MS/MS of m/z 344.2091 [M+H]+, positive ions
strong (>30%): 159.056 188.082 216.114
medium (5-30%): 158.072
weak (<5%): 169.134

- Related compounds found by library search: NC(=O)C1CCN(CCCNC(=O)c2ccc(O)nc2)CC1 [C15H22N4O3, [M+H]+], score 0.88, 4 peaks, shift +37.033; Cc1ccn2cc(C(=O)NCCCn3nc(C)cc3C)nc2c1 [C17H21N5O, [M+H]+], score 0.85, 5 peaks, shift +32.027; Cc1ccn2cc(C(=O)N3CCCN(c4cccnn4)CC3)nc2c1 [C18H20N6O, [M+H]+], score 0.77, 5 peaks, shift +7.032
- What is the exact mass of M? 343.2008
- MolecularFormula: C18H25N5O2
- Can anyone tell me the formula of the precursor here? C18H26N5O2+
- Formula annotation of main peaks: 216.114 C12H14N3O+; 188.082 C10H10N3O+; 159.056 C9H7N2O+
- Groups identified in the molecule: amide, tertiary amine, pyridine, piperidine, imidazole
- What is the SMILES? Cc1ccn2cc(C(=O)NCCCN3CCC(C(N)=O)CC3)nc2c1
- Which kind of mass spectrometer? Bruker timsTOF Pro 2
- Energy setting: 40 eV
- CCS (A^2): 187.8
